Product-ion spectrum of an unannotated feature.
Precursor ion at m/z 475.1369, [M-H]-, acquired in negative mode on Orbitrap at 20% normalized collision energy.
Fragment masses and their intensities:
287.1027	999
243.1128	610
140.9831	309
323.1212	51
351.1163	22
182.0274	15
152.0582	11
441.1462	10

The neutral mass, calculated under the [M-H]- assumption, is 475.1369 + 1.0073 = 476.1442 Da.
Formula: C23H28N2O5S2, +0.4 ppm, RDBE 11 (one of 185 candidates at 5 ppm).
Identify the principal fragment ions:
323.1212 C19H19N2OS-, loss of C4H8O4S
287.1027 C15H15N2O4-, loss of C8H12OS2
243.1128 C14H15N2O2-, loss of C9H12O3S2
Result: Temocapril | C23H28N2O5S2 | O=C(OCC)C(CCc1ccccc1)NC1CSC(c2cccs2)CN(CC(=O)O)C1=O
